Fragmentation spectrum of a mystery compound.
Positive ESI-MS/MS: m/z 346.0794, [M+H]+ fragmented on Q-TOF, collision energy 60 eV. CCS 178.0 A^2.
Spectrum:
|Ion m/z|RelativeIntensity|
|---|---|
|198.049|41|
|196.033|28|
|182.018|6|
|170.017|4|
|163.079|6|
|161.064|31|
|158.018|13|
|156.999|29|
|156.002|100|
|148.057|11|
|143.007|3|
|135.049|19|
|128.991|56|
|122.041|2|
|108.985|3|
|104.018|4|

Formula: C14H17ClFN3O2S
Smiles: NC(=O)CSCC(=O)NC1CCN(c2ccc(F)c(Cl)c2)C1
